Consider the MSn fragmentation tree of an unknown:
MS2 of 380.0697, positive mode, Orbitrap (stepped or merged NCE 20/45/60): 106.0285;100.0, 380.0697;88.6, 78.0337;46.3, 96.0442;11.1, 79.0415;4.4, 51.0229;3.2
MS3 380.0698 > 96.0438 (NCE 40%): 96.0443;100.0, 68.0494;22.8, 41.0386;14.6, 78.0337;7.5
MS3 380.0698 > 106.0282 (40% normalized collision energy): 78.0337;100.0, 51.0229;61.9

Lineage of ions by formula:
C19H14N3O4S+ -(C14H8N2O3S)-> C5H6NO+
C19H14N3O4S+ -(C13H10N2O3S)-> C6H4NO+
1. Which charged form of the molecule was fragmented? [M+H]+
2. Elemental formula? C19H13N3O4S
3. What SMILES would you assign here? O=C(Oc1ccc(NC2=NS(=O)(=O)c3ccccc32)cc1)c1cccnc1
